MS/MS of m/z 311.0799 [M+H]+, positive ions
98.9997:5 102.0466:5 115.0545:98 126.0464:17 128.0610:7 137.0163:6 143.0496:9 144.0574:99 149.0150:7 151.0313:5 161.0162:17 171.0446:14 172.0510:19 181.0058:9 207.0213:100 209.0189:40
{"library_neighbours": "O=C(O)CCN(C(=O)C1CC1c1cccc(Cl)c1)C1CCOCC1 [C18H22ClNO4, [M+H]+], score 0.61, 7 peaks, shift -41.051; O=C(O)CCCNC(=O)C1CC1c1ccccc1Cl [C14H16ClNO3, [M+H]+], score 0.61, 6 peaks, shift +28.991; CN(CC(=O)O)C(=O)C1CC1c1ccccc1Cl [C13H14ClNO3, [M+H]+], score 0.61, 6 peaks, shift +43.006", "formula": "C14H15ClN2O4", "fragments": "207.0213 C11H8ClO2+, 181.0058 C9H6ClO2+, 171.0446 C11H7O2+, 161.0162 C10H6Cl+, 151.0313 C9H8Cl+, 149.0150 C9H6Cl+, 137.0163 C8H6Cl+, 98.9997 C5H4Cl+", "smiles": "CN1C(=O)NC2c3cc(Cl)cc(O)c3OC13CCOCC23", "instrument": "Bruker timsTOF Pro 2", "collision_energy": "60 eV", "ccs": "168.2"}
